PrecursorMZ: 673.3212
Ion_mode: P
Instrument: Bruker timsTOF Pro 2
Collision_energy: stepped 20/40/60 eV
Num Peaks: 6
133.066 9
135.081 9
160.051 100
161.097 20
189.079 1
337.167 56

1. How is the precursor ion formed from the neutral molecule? [2M+H]+
2. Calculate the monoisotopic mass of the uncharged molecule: 336.1586
3. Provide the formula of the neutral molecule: C19H20N4O2
4. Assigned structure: CCOc1ccc(C2CC2NC(=O)c2c(C)nn3cccnc23)cc1
5. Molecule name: N-[(1R,2S)-2-(4-ethoxyphenyl)cyclopropyl]-2-methylpyrazolo[1,5-a]pyrimidine-3-carboxamide
